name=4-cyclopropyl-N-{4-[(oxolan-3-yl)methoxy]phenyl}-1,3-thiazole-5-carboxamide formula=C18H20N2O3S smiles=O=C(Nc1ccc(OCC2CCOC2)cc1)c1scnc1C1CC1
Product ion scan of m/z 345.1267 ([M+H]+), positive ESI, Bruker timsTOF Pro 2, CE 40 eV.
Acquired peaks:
Abundant [above 30% of base peak]: 97.011,124.022 [C6H6NS+],152.017 [C7H6NOS+]
Less abundant [5-30%]: 98.006 [C4H4NS+],126.038 [C6H8NS+],136.076 [C8H10NO+],220.134,261.070 [C13H13N2O2S+]
Low abundance [below 5%]: 80.049 [C5H6N+],99.026,122.061 [C7H8NO+],231.022 [C11H7N2O2S+],245.038 [C12H9N2O2S+],273.069 [C14H13N2O2S+]
CCS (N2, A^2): 181.4
